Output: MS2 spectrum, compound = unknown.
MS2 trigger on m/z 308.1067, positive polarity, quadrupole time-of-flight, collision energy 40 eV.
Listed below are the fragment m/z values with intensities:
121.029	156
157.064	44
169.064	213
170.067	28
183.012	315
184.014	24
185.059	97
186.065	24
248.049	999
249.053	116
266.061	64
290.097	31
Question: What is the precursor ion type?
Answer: [M+H]+
Question: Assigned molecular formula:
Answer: C14H17N3O3S
Question: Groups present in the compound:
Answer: amide, benzene ring, pyrazole
Question: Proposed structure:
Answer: CC(C)n1ccc(NC(=O)c2ccc(S(C)(=O)=O)cc2)n1
